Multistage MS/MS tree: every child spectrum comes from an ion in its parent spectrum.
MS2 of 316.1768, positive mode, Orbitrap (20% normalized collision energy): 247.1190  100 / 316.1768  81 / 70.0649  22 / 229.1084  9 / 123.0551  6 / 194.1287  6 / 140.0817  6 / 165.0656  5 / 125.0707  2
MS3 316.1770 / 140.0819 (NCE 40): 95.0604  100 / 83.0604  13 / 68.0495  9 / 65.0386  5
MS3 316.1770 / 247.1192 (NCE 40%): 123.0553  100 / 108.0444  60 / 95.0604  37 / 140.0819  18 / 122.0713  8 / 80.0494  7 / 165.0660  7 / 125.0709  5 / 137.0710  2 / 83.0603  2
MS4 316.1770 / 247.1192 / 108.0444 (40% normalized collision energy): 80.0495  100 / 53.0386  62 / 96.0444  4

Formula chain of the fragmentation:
C16H22N5O2+, minus C10H12N2O gives C6H10N3O+
C16H22N5O2+, minus C4H7N gives C12H15N4O2+, minus C6H9N3O gives C6H6NO+
Q: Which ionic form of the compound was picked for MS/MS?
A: [M+H]+
Q: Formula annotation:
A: C16H21N5O2
Q: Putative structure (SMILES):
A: Cc1cnn(CC(=O)NCc2ccncc2OC2CCNC2)c1
